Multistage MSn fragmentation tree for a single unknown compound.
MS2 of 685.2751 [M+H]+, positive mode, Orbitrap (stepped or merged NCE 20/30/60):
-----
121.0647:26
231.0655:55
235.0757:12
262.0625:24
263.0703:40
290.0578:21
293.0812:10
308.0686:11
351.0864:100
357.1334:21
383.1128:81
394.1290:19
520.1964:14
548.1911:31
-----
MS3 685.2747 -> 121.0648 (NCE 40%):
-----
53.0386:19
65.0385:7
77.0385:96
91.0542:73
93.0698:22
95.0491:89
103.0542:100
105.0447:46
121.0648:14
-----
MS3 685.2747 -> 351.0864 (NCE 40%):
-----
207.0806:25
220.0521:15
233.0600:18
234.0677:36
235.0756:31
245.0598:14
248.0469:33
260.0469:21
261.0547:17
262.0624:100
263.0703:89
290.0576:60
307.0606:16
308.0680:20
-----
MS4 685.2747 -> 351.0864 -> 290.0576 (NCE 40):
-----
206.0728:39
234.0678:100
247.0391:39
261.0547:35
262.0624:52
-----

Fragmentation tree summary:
C38H41N2O10+ -(C30H32N2O9)-> C8H9O+
C38H41N2O10+ -(C18H26N2O4)-> C20H15O6+ -(C2H5O2)-> C18H10O4+
1. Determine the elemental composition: C38H40N2O10
2. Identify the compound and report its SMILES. COc1cc(C2c3c(cc(OC)c(O)c3OC)C=C(C(=O)NCCc3ccc(O)cc3)C2C(=O)NCCc2ccc(O)cc2)cc(OC)c1O
3. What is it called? C38H40N2O10
